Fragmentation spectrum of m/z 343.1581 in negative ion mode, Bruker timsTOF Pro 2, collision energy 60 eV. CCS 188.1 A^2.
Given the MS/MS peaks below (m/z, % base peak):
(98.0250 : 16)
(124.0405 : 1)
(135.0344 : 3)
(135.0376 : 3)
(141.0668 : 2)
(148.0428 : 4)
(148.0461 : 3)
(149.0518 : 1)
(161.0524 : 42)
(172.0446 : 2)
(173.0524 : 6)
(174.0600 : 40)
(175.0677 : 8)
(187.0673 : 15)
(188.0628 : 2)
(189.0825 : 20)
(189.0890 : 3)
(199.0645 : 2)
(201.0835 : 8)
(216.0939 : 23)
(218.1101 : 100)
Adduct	[M-H]-
Neutral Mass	344.1649
Precursor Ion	C18H20FN4O2-
Fragments	218.1101 C12H13FN3-; 174.0600 C10H7FN2-; 161.0524 C9H6FN2-
Formula	C18H21FN4O2
Smiles	CN1CC(C(=O)N2CCC(c3nc4c(F)cccc4[nH]3)CC2)CC1=O
Name	4-[4-(4-fluoro-1H-1,3-benzodiazol-2-yl)piperidine-1-carbonyl]-1-methylpyrrolidin-2-one
